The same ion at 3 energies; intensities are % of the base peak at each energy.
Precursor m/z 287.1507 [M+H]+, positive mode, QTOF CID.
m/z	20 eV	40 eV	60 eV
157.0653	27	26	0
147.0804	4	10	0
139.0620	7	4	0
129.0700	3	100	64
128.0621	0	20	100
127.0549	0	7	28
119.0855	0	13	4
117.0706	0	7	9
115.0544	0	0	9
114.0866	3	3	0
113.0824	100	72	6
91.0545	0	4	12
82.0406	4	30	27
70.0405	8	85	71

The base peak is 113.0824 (C4H9N4+) when the collision energy is low and 128.0621 (C10H8+) when it is high.
Write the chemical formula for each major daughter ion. 157.0653 C11H9O+, 147.0804 C10H11O+, 129.0700 C10H9+, 128.0621 C10H8+, 127.0549 C10H7+, 119.0855 C9H11+, 113.0824 C4H9N4+, 91.0545 C7H7+
Neutral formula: C15H18N4O2
Any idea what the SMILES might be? CN(Cc1nnc[nH]1)C(=O)C1(O)CCc2ccccc2C1
